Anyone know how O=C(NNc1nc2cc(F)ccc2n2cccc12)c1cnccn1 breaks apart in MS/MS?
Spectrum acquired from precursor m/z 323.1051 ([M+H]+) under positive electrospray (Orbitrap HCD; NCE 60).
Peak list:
52.018 44
79.029 43
81.045 64
97.040 108
165.046 21
173.051 999
174.059 21
199.054 42
200.062 297
201.070 318
278.084 21
305.095 29
